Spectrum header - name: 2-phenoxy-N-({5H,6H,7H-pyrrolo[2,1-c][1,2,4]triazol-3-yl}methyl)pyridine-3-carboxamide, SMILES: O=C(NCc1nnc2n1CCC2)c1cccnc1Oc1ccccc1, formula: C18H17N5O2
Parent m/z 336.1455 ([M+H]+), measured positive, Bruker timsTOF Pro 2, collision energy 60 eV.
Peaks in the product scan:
+++ [over 30%] at m/z 115.0545,142.0657 [C10H8N+],170.0606 [C11H8NO+],198.0555 [C12H8NO2+].
++ [5 to 30%] at m/z 77.0385 [C6H5+],78.0340 [C5H4N+],110.0715 [C5H8N3+],122.0715 [C6H8N3+],141.0573 [C10H7N+].
+ [up to 5%] at m/z 89.0384,93.0573,94.0286 [C5H4NO+],122.0234 [C6H4NO2+],127.0545,140.0498 [C10H6N+],146.0604.
CCS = 185.0
